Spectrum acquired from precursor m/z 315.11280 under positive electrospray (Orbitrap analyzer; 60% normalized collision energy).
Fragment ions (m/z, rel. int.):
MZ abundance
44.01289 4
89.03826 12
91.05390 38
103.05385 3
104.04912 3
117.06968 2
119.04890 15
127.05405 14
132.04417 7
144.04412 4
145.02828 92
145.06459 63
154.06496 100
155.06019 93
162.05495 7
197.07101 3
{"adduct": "[M+H]+", "formula": "C20H14N2O2", "smiles": "O=C(NN=Cc1cccc2ccccc12)c1cc2ccccc2o1"}
